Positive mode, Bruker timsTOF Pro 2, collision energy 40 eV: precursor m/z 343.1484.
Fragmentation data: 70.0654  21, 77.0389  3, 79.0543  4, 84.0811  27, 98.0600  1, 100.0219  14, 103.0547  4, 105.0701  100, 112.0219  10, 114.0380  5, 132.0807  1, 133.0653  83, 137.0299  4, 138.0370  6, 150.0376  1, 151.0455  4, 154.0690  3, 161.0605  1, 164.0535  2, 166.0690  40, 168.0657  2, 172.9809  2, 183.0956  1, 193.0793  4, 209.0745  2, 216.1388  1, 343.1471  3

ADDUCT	[M+H]+
NEUTRAL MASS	342.1402
CANDIDATE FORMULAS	C24H19FO (-2.5 ppm), C19H22N2O2S (+2.7 ppm), C10H19N10O2P (-5.5 ppm), C19H19FN2O3 (+9.2 ppm); 66 CHNOPSFCl formulas within 10 ppm
FORMULA	C19H22N2O2S
PRECURSOR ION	C19H23N2O2S+
DIAGNOSTIC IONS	84.0811 = tetrahydropyridinium (piperidine type)
SMILES	Cc1csc(C2CCCCN2C(=O)C2Oc3ccccc3C2C)n1
